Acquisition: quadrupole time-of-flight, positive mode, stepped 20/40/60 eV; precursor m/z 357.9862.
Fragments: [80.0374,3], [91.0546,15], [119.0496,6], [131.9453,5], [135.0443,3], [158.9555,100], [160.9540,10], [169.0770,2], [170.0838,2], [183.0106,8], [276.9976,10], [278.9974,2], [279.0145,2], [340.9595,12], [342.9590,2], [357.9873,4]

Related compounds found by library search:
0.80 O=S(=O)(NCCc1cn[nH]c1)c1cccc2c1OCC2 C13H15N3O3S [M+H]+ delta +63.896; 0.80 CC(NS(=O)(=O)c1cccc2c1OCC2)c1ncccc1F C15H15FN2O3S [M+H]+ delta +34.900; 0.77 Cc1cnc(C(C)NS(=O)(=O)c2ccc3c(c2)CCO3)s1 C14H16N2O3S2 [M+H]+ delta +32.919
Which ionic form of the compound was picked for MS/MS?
[M+H]+
Which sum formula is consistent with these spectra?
C12H12BrN3O3S
Fragment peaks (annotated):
340.9595 C12H10BrN2O3S+; 183.0106 C8H7O3S+; 158.9555 C4H4BrN2+; 119.0496 C8H7O+; 91.0546 C7H7+; 80.0374 C4H4N2+
Candidate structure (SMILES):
O=S(=O)(NCc1[nH]ncc1Br)c1cccc2c1OCC2
